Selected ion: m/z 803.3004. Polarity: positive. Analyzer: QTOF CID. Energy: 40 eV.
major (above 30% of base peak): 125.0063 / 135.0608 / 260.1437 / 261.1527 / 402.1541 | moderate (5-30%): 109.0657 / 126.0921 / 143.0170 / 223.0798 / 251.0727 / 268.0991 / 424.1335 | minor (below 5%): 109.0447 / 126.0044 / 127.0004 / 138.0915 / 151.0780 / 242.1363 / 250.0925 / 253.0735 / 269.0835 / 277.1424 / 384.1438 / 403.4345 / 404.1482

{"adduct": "[2M+H]+", "formula": "C22H24FNO3S", "fragments": "135.0608 C9H8F+; 126.0921 C7H12NO+", "diagnostic_ions": "109.0447 = fluorobenzyl", "smiles": "O=C(NC1CC1c1cccc(F)c1)C1(S(=O)(=O)c2ccccc2)CCCCC1"}
